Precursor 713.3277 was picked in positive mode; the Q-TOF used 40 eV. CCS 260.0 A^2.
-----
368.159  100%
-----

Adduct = [2M+Na]+
Formula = C18H23N3O4
Fragments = 368.159 C18H23N3NaO4+
